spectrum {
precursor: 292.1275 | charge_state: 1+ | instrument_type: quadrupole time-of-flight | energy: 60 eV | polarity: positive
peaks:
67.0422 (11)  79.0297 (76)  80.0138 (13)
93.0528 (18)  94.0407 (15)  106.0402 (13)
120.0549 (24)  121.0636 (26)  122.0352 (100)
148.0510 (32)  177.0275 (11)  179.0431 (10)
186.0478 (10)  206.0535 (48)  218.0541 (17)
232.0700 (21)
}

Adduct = [M+H]+
Formula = C12H16F3N3O2
Name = 3-(4-methoxypiperidin-1-yl)-6-(2,2,2-trifluoroethoxy)pyridazine
Smiles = COC1CCN(c2ccc(OCC(F)(F)F)nn2)CC1
